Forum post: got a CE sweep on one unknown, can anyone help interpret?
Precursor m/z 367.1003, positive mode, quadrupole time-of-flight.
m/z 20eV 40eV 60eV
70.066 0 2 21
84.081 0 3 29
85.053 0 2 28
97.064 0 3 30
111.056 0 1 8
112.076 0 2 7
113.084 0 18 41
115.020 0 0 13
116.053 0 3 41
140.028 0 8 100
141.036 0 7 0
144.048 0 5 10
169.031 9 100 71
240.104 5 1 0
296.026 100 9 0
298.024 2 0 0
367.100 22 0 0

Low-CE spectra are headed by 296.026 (C12H11ClN3O2S+); high-CE spectra are headed by 140.028 (C5H6N3S+).
By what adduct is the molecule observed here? [M+H]+. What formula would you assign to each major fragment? 296.026 C12H11ClN3O2S+, 140.028 C5H6N3S+, 116.053 C5H10NS+, 115.020 C5H7OS+, 97.064 C6H9O+, 84.081 C5H10N+, 70.066 C4H8N+. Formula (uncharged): C16H19ClN4O2S. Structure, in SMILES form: Cn1c(COc2ccccc2Cl)nnc1SCC(=O)N1CCCC1.
